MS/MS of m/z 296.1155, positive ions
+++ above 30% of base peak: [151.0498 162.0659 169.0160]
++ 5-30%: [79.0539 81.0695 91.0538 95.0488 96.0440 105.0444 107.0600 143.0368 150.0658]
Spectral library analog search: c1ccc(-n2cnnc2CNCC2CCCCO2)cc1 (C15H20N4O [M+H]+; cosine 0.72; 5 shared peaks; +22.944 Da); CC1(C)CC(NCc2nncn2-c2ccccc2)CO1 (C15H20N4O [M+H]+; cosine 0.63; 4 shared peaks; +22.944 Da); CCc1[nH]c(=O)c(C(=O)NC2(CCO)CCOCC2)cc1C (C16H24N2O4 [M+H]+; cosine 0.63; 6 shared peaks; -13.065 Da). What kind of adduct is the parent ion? [M+H]+. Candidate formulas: C14H18ClN3O2 (-1.8 ppm), C12H22FNO2S2 (+2.1 ppm), C9H18ClF4N3O (+2.6 ppm); 15 CHNOPSFCl formulas within 5 ppm. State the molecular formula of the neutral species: C14H18ClN3O2. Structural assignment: C1CC2(CCO1)CCN2C(=O)Nc1cncc(Cl)c1C. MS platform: Orbitrap ID-X. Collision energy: NCE 60.
